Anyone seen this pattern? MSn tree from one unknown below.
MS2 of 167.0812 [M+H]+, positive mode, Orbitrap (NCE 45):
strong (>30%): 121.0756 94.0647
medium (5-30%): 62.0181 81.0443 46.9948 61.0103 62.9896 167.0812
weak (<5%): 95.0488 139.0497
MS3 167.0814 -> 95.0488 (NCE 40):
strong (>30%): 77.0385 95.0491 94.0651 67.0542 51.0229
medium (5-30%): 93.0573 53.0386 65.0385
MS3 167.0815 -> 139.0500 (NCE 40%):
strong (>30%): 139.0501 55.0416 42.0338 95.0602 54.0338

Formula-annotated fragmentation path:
C8H11N2O2+ -(C2H4)-> C6H7N2O2+
formula: C8H10N2O2
smiles: O=C(O)C1CCc2[nH]ncc2C1
